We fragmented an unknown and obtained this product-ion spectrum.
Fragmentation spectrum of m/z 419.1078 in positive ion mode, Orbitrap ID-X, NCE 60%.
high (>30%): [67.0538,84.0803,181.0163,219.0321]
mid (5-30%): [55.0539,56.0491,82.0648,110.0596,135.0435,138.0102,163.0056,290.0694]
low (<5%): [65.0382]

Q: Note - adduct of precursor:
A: [M+H]+
Q: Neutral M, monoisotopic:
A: 418.1008
Q: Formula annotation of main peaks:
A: 181.0163 C8H6ClN2O+, 84.0803 C5H10N+, 67.0538 C5H7+
Q: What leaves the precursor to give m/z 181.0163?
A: C12H12F2N2O
Q: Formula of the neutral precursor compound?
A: C20H17ClF2N4O2
Q: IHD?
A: 13
Q: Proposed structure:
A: O=C(Nc1ccc(F)cc1F)N1CCC(n2cnc3cc(Cl)ccc3c2=O)CC1
Q: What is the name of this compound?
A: 4-(7-CHLORO-4-OXO-3,4-DIHYDROQUINAZOLIN-3-YL)-N-(2,4-DIFLUOROPHENYL)PIPERIDINE-1-CARBOXAMIDE
